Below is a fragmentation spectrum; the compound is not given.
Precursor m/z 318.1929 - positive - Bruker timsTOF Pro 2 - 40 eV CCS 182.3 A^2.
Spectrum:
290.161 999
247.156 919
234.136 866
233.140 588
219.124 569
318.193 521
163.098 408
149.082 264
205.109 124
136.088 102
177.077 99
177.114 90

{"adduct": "[M+H]+", "neutral_losses": "C2H4 (ethylene) to 290.161", "formula": "C16H23N5O2", "rdbe": "8", "smiles": "CN1CCN(c2cc(N3CCOC4(CCC4)C3)ncn2)CC1=O"}
